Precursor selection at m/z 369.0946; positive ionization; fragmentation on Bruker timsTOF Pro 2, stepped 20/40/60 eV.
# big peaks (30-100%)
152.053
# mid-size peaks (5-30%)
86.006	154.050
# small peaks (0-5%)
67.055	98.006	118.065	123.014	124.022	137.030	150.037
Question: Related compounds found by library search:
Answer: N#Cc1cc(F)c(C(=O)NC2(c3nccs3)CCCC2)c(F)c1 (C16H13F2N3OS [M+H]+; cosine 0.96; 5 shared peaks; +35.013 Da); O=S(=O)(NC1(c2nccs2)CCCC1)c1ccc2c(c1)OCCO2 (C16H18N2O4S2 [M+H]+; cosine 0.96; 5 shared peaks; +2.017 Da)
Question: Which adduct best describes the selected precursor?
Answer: [M+H]+
Question: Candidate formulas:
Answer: C16H20N2O4S2 (+2.4 ppm), C15H25ClO4S2 (-2.6 ppm), C15H22ClFO5S (+3.5 ppm), C8H19ClF2N6O4S (+7.6 ppm); 150 CHNOPSFCl formulas within 10 ppm
Question: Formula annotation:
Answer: C16H20N2O4S2
Question: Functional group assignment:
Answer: methoxy; sulfonamide; benzene ring; thiazole
Question: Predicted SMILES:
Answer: O=S(=O)(NC1(c2nccs2)CCCC1)c1cc(OC)cc(OC)c1
